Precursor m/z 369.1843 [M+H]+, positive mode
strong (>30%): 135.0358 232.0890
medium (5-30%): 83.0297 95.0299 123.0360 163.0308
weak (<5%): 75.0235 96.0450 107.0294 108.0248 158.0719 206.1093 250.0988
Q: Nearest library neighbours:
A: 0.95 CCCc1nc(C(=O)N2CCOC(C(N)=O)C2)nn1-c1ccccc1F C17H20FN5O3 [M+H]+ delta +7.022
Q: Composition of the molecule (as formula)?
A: C19H21FN6O
Q: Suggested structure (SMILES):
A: CCCc1nc(C(=O)N2CCC(n3cccn3)C2)nn1-c1ccccc1F
Q: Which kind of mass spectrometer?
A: Bruker timsTOF Pro 2
Q: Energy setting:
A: 60 eV
Q: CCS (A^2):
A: 187.7
